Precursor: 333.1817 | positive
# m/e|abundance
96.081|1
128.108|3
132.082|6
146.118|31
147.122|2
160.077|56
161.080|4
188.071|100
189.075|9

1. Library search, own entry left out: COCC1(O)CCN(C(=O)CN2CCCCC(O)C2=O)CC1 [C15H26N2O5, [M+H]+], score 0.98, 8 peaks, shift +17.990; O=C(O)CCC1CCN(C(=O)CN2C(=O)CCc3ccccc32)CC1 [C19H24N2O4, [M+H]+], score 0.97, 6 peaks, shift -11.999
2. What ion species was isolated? [M+H]+
3. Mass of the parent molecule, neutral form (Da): 332.1736
4. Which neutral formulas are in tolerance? C15H25FN2O5 (-1.0 ppm), C18H24N2O4 (+2.5 ppm), C16H29O5P (-2.5 ppm), C18H24F4O (-5.7 ppm), C15H28N2O4S (-7.7 ppm); 36 CHNOPSFCl formulas within 10 ppm
5. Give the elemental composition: C18H24N2O4
6. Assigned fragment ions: 188.071 C11H10NO2+, 160.077 C10H10NO+, 146.118 C7H16NO2+
7. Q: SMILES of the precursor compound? c1cccc2c1CCC(=O)N2CC(=O)N1CCC(O)(COC)CC1
8. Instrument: Bruker timsTOF Pro 2
9. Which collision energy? 20 eV
10. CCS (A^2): 178.8
